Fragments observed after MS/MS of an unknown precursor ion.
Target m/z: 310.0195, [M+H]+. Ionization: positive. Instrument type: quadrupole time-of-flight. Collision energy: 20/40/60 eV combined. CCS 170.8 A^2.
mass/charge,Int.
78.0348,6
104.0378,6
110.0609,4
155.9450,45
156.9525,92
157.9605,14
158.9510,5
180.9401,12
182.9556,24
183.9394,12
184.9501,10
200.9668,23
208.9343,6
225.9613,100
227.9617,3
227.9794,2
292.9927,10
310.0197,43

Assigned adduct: [M+H]+. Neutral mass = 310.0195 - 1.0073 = 309.0122 Da.
Allowing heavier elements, C12H12BrN3O2 fits at +3.0 ppm (RDBE 8).
Which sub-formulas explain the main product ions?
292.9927 C12H10BrN2O2+, loss of ammonia (H3N)
225.9613 C7H5BrN3O+, loss of C5H8O
157.9605 C5H5BrN+, loss of C7H8N2O2
156.9525 C5H4BrN+, loss of C7H9N2O2
155.9450 C5H3BrN+, loss of C7H10N2O2
The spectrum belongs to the C12H12BrN3O2 compound c1ncc(-c2nc(C3CCOCC3)no2)cc1Br.
